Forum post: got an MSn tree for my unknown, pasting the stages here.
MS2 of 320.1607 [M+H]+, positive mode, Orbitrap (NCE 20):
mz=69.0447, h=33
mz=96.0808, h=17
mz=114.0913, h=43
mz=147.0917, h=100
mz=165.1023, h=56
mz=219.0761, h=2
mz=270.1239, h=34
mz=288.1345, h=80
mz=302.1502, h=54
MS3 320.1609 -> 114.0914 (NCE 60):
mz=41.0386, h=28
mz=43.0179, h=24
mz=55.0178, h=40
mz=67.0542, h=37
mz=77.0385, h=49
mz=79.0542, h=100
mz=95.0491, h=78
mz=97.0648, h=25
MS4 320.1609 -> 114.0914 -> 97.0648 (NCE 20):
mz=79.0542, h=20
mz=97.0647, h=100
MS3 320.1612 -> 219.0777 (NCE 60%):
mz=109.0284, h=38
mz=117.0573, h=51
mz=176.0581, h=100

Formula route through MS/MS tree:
C16H22N3O4+ -(C10H10N2O3)-> C6H12NO+ -(H3N)-> C6H9O+
Predicted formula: C16H21N3O4
Best-matching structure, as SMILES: COCc1ccoc1C(=O)NC1CC(Cn2cccn2)CC1O
